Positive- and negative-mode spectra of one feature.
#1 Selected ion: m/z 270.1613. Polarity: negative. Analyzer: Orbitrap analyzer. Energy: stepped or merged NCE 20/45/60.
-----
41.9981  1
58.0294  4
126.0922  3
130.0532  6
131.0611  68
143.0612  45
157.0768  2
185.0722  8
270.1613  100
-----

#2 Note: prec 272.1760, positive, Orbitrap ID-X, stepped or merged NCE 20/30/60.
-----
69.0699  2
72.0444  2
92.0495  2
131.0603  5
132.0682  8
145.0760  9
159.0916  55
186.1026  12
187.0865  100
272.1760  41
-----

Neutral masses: 271.1686 from 270.1613 as [M-H]-, 271.1687 from 272.1760 as [M+H]+.
FORMULA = C16H21N3O
FRAGMENTS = from the [M-H]- precursor, 185.0722 C11H9N2O-; 143.0612 C9H7N2-; 131.0611 C8H7N2-; 130.0532 C8H6N2-; 58.0294 C2H4NO-
SMILES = O=C(CCCc1nc2ccccc2[nH]1)NC1CCCC1
